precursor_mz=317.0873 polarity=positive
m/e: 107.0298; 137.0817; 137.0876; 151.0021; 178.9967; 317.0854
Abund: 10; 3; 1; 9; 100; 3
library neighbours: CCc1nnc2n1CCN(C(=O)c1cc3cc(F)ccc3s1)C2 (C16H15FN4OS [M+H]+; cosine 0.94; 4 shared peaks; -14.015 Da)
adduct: [M+H]+
formula: C15H13FN4OS
fragments: 178.9967 C9H4FOS+, 151.0021 C8H4FS+
smiles: Cc1nnc2n1CCN(C(=O)c1cc3cc(F)ccc3s1)C2
instrument: Bruker timsTOF Pro 2
collision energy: 40 eV
ccs: 240.0
